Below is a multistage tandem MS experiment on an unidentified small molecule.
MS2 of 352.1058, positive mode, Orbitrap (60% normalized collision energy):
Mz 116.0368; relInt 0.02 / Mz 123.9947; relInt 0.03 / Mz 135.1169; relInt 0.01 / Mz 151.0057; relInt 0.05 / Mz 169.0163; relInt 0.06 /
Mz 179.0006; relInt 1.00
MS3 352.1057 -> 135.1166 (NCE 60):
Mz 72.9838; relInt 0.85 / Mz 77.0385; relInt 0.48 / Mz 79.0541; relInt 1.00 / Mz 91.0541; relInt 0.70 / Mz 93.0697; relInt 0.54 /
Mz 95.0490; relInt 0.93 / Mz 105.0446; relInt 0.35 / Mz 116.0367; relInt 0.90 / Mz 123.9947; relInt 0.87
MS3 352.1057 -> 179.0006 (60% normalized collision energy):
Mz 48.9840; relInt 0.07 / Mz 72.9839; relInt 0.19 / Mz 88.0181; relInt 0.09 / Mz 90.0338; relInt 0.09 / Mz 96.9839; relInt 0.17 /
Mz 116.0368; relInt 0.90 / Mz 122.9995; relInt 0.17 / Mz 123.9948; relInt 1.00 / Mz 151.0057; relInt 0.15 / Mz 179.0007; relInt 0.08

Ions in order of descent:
C16H19ClN3O4+ -(C8H15NO3)-> C8H4ClN2O+
1. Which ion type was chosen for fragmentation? [M+H]+
2. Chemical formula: C16H18ClN3O4
3. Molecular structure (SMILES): O=C(O)CCN(CC1CCCO1)C(=O)c1cnn2cccc(Cl)c12
